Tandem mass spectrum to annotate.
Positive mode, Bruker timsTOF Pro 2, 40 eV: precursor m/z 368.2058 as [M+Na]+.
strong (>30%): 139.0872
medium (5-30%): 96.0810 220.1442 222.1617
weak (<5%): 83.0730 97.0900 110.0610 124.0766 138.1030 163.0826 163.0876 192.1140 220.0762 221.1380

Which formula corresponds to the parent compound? C18H27N5O2. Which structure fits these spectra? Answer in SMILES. CC(C)(C)c1nc(CN2CCCCC2c2nnc(C3CCC3)o2)no1.
